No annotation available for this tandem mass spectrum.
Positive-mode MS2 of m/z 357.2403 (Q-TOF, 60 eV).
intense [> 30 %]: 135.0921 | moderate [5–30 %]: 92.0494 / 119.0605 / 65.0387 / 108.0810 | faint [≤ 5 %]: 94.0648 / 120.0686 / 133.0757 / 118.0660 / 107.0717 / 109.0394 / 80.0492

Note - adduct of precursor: [M+H]+. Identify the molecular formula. C19H28N6O. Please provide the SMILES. CCN1C(=O)CC(CNCc2cnccc2N(C)C)C1c1nccn1C.
